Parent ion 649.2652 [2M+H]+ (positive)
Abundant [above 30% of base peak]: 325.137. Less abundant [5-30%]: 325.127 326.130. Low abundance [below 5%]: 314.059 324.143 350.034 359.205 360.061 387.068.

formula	C16H18F2N2O3
precursor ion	C32H37F4N4O6+
instrument	Bruker timsTOF Pro 2
collision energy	20 eV
ccs	247.1
